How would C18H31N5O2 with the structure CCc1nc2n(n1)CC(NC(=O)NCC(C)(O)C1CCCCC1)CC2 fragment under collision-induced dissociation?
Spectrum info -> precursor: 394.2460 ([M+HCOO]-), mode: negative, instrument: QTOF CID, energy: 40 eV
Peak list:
165.1145 100 C8H13N4-
182.1189 14 C10H16NO2-
191.0933 10 C9H11N4O-
140.1076 9 C8H14NO-
348.2405 9 C18H30N5O2-
156.1387 7 C9H18NO-
190.1090 3
